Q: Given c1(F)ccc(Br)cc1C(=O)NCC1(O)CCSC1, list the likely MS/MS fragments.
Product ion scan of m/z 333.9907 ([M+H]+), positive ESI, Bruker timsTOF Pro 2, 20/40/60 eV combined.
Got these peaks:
mz,intensity
99.027,100
200.933,9
202.936,8
315.979,7
172.939,4
231.958,2
